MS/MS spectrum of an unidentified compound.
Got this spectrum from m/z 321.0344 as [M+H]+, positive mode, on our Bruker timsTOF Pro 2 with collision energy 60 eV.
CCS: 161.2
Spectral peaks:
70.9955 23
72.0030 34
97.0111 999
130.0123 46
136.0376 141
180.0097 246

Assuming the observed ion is [M+H]+, M is 321.0344 - 1.0073 = 320.0271 Da.
Considering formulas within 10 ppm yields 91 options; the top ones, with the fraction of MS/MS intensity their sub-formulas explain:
C14H9FN2O4S +1.3 ppm, 100%
C9H12F4N2O2S2 -1.6 ppm, 100%
C12H11F3N2OS2 +2.0 ppm, 100%
C11H10F2N2O5S -2.3 ppm, 100%
C10H8N8OS2 +2.7 ppm, 100%
The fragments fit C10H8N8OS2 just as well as C12H11F3N2OS2, but the true formula is C12H11F3N2OS2 (+2.0 ppm, RDBE 7).
Sub-formulas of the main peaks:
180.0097 C6H5F3NS+, loss of C6H7NOS
97.0111 C5H5S+, loss of C7H7F3N2OS
Everything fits C(F)(F)(F)C(NC(=O)Cc1cccs1)c1nc(C)cs1, a C12H11F3N2OS2 molecule.
